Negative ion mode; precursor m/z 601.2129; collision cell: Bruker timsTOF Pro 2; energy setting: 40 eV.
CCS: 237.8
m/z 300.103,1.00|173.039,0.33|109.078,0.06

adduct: [2M-H]-
formula: C12H19N3O4S
rdbe: 5
smiles: CC(C)c1nc(S(=O)(=O)N2C(C)CCC2C(=O)O)c[nH]1
